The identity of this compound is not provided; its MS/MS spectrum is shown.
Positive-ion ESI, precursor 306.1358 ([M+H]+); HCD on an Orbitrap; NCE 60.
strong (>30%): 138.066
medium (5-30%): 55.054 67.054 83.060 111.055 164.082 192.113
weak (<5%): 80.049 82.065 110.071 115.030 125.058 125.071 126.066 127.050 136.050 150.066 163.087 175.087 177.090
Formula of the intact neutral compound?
C14H16FN5O2
Report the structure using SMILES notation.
Cn1ccnc(N2CCC(Oc3ncc(F)cn3)CC2)c1=O
